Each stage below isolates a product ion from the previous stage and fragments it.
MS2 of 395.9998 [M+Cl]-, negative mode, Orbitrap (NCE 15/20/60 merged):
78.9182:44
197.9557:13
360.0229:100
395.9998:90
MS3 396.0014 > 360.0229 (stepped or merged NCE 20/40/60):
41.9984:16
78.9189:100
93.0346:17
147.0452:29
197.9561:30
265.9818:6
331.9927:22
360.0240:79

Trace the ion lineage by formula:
C17H16BrClNO3- -(ClH)-> C17H15BrNO3-
1. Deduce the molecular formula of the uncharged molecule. C17H16BrNO3
2. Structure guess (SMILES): O=C(NCC1(O)CCOc2ccccc21)c1cccc(Br)c1
